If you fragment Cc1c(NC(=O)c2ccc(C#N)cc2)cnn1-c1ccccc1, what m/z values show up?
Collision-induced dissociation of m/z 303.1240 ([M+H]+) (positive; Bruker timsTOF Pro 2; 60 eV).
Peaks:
74.016 31 C6H2+
75.024 73 C6H3+
77.039 79 C6H5+
102.035 999 C7H4N+
103.055 24
118.066 34
120.045 45 C7H6NO+
130.066 35
145.077 25 C9H9N2+
Ion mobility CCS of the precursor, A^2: 181.0
